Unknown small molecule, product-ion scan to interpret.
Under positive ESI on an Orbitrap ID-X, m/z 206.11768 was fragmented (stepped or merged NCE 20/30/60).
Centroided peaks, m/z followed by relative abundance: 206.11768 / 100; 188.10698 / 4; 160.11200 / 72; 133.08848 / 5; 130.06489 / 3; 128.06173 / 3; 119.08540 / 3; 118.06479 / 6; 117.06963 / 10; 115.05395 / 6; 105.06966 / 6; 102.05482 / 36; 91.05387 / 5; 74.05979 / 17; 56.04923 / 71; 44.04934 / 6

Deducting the [M+H]+ adduct from the precursor gives 206.11768 - 1.0073 = 205.1104 Da.
Q: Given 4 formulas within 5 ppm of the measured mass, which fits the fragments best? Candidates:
C12H15NO2 +0.6 ppm, 100%
C5H15N7S -2.7 ppm, 30%
C7H16ClN5 +4.8 ppm, 30%
C9H16FNO3 -5.0 ppm, 51%
Result: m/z 160.11200 explained (C11H14N+, C12H15NO2); not explained (C9H16FNO3).
Consensus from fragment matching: C12H15NO2 (+0.6 ppm error, RDBE 6).
My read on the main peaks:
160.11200 C11H14N+, loss of formic acid (or H2O + CO) (CH2O2)
118.06479 C8H8N+, loss of C4H8O2
117.06963 C9H9+, loss of C3H7NO2
102.05482 C4H8NO2+, loss of C8H8
74.05979 C3H8NO+, loss of C9H8O
56.04923 C3H6N+, loss of C9H10O2
44.04934 C2H6N+, loss of C10H10O2
For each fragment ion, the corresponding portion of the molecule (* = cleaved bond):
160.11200 *C(C)N1CCc2ccccc2C1
117.06963 *CCc1ccccc1C*
ID: c1cccc2c1CCN(C(C)C(=O)O)C2  FORMULA: C12H15NO2
Configuration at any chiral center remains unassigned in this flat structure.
